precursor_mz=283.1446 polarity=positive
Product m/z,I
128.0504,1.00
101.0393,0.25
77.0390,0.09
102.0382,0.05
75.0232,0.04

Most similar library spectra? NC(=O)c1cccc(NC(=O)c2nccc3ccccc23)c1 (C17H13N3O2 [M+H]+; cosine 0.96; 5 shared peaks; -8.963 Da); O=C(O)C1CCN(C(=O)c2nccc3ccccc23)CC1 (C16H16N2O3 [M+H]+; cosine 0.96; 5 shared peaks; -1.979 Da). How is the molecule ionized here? [M+H]+. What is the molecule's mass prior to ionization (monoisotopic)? 282.1368. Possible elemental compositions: C10H18N8S (-0.7 ppm), C17H18N2O2 (+1.8 ppm), C11H23ClN2O4 (+9.5 ppm); 22 CHNOPSFCl formulas within 10 ppm. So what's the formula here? C17H18N2O2. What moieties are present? amide, benzene ring, pyridine, morpholine. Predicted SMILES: O=C(c1nccc2ccccc12)N1CCOC2CCCC21. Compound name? 1-{octahydrocyclopenta[b][1,4]oxazine-4-carbonyl}isoquinoline. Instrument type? Bruker timsTOF Pro 2. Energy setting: 60 eV. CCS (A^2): 164.2.
